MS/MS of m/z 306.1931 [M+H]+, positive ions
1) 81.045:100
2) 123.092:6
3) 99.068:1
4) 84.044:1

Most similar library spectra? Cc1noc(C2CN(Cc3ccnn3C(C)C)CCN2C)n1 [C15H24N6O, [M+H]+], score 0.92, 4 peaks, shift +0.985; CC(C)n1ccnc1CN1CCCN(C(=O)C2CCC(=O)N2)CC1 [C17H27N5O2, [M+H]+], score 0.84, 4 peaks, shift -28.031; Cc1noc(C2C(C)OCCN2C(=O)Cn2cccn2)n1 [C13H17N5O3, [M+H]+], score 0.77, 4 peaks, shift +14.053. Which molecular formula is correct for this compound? C15H23N5O2. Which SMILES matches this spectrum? Cc1noc(C2C(C)OCCN2Cc2ccn(C(C)C)n2)n1. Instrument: Bruker timsTOF Pro 2. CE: 60 eV. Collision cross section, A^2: 169.2.
